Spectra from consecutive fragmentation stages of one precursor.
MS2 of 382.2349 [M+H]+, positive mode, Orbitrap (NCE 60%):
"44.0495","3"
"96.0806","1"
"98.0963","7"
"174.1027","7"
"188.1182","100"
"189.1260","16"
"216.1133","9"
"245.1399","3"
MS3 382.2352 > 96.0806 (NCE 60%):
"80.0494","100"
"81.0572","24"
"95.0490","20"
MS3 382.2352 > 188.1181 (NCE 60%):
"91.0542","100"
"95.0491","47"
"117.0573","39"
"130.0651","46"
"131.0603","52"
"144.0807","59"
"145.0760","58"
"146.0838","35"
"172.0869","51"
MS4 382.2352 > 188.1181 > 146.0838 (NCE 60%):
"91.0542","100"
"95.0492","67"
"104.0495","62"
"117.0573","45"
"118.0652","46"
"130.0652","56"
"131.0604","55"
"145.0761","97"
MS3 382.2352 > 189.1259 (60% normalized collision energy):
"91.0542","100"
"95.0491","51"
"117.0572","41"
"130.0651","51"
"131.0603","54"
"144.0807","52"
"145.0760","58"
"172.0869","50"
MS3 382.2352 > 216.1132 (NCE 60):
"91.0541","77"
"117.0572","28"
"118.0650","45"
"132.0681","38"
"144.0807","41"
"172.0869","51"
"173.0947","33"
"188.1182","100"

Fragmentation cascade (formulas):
C20H28N7O+ -(C14H18N6O)-> C6H10N+
C20H28N7O+ -(C9H14N4O)-> C11H14N3+ -(C2H4N)-> C9H10N2+
C20H28N7O+ -(C9H13N4O)-> C11H15N3+
C20H28N7O+ -(C8H14N4)-> C12H14N3O+
FORMULA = C20H27N7O
SMILES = Cc1nc2c(c(C)nn2C)c(C)c1CC(=O)N1CCCC(Cn2ccnn2)C1
